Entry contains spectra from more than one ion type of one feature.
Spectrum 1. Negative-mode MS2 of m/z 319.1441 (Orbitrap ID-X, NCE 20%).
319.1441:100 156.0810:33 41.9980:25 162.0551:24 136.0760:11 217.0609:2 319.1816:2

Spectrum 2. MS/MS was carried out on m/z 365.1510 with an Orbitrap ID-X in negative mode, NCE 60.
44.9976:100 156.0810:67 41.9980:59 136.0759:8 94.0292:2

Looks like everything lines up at 320.1514 from 319.1441 as [M-H]-, 320.1528 from 365.1510 as [M+HCOO]- neutral.
1. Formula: C20H20N2O2
2. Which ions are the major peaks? from the [M-H]- precursor, 162.0551 C9H8NO2-; 156.0810 C11H10N-; 136.0760 C8H10NO-; 41.9980 CNO-
3. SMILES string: O=C(NCCc1ccc(O)cc1)C(c1ccccc1)n1cccc1
